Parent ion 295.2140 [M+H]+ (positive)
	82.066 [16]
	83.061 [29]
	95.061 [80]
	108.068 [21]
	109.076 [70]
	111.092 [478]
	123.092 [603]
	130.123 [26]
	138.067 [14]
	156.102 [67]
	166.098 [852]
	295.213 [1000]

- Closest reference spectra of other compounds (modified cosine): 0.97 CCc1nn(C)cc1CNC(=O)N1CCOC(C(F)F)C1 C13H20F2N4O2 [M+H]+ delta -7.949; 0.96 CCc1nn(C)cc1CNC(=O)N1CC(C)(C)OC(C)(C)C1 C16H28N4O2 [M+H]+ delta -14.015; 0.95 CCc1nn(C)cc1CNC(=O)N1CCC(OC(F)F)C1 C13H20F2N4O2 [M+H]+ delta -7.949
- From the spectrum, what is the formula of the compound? C15H26N4O2
- What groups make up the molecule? urea, morpholine, pyrazole
- Proposed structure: CCc1nn(C)cc1CNC(=O)N1CCOC(C)(CC)C1
- MS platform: Bruker timsTOF Pro 2
- CE: stepped 20/40/60 eV
